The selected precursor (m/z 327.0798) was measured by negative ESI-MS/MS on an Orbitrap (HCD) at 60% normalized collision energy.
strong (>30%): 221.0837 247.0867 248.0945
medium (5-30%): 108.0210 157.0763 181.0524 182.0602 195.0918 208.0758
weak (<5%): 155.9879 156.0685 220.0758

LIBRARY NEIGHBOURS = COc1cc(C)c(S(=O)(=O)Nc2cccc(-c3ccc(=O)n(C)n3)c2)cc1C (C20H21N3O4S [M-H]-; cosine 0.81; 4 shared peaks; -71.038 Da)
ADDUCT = [M-H]-
FORMULA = C17H16N2O3S
RDBE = 11
SMILES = COc1ccc(S(=O)(=O)Nc2ccc(-n3cccc3)cc2)cc1
